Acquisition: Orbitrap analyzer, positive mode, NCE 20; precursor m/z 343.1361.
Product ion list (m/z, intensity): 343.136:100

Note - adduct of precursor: [M+H]+. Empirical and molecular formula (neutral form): C18H16F2N4O.
